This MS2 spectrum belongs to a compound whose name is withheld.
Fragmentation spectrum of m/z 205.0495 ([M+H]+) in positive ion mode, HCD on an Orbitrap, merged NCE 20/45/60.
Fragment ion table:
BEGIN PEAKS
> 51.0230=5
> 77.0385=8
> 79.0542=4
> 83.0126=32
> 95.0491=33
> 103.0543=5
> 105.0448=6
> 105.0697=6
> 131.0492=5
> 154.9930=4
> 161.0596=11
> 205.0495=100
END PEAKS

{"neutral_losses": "CO2 (carbon dioxide) to 161.0596", "formula": "C11H8O4", "smiles": "Cc1c(C(=O)O)oc2ccccc2c1=O"}
